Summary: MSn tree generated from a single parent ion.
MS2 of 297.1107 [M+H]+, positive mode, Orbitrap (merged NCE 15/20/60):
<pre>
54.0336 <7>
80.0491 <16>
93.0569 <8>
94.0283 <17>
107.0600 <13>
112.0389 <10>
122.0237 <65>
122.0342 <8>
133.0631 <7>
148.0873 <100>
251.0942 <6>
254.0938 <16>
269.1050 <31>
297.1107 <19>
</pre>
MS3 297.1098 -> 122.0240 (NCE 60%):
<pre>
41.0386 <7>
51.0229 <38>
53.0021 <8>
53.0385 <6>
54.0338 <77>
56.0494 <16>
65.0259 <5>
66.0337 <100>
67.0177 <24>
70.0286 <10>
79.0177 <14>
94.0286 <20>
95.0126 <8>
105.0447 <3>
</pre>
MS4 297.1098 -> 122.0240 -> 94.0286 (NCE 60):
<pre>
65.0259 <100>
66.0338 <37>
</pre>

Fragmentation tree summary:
C14H13N6O2+ -(C8H9N5)-> C6H4NO2+ -(CO)-> C5H4NO+
{"formula": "C14H12N6O2", "smiles": "Cc1nnnn1-c1cccc(NC(=O)c2ccc(=O)[nH]c2)c1"}
